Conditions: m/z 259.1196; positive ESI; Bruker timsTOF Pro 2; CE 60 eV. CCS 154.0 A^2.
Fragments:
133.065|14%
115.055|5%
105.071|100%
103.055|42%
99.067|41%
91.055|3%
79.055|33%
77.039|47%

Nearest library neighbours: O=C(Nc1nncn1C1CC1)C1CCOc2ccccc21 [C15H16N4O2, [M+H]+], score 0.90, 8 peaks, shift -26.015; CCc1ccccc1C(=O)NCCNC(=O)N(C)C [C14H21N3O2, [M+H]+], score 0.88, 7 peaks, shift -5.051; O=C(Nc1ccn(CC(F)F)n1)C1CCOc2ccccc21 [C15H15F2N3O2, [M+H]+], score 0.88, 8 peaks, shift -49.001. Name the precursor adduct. [M+H]+. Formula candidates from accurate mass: C13H14N4O2 (+2.5 ppm), C13H22OS2 (+4.3 ppm), C10H20F2O3S (+8.5 ppm); 16 CHNOPSFCl formulas within 10 ppm. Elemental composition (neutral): C13H14N4O2. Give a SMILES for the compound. Cn1ncnc1NC(=O)C1CCOc2ccccc21.
